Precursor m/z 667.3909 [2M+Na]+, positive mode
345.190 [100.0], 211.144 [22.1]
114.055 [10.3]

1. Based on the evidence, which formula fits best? C16H26N4O3
2. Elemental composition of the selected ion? C32H52N8NaO6+
3. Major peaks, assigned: 345.190 C16H26N4NaO3+, 211.144 C11H19N2O2+, 114.055 C5H8NO2+
4. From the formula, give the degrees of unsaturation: 6
5. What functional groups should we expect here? urea, morpholine
6. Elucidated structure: CC(C)c1nc(C2CCCCCN2C(=O)N2CCOCC2)no1
7. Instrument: Bruker timsTOF Pro 2
8. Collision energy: 20/40/60 eV combined
9. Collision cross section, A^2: 259.8
